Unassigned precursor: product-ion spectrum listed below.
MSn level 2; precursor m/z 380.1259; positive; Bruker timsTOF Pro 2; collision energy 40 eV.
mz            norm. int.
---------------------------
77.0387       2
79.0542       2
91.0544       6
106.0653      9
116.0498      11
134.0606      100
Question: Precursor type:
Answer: [M+H]+
Question: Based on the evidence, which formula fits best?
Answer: C15H20F3N3O3S
Question: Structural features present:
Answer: amide; aniline nitrogen; sulfonamide; benzene ring; pyrrolidine; trifluoromethyl
Question: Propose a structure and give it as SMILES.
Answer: CNc1ccccc1C(=O)N1CC(C(F)(F)F)C(S(=O)(=O)N(C)C)C1
